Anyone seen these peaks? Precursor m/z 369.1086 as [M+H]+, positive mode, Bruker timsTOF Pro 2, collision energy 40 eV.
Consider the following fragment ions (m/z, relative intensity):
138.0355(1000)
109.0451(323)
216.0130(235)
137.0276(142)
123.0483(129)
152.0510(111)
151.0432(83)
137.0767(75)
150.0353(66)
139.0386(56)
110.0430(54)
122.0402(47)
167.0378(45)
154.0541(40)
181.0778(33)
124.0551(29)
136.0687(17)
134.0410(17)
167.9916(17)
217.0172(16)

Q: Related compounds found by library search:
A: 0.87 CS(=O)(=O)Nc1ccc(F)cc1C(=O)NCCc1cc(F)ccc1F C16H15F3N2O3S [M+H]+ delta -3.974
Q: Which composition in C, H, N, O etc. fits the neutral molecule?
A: C17H18F2N2O3S
Q: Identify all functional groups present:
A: amide, aniline nitrogen, sulfonamide, benzene ring, aryl fluoride
Q: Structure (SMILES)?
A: CC(Cc1ccccc1F)NC(=O)c1cc(F)ccc1NS(C)(=O)=O
Q: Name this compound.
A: 5-fluoro-N-[1-(2-fluorophenyl)propan-2-yl]-2-methanesulfonamidobenzamide
